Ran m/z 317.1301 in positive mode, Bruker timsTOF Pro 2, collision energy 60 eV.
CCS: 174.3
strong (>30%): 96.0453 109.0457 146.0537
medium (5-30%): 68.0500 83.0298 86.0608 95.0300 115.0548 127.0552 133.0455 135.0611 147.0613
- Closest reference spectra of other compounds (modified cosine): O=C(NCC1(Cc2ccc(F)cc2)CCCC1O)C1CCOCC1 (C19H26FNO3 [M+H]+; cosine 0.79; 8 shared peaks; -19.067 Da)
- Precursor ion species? [M+H]+
- Neutral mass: 316.1223
- Identify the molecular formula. C17H17FN2O3
- Can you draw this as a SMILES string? OC1CC(c2ccc(F)cc2)N(C(=O)COc2cccnc2)C1
